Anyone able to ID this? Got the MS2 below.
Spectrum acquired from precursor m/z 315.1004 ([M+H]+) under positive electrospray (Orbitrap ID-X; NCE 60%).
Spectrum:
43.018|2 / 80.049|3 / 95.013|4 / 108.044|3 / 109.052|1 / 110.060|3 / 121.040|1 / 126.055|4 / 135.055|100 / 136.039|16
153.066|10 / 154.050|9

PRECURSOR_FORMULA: C13H19N2O5S+. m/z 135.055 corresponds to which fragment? C7H7N2O+. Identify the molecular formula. C13H18N2O5S. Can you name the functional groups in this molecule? amide; sulfonamide; pyridine. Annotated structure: O1CCCCC1CS(=O)(=O)NC(=O)c1ccc(=O)n(C)c1.
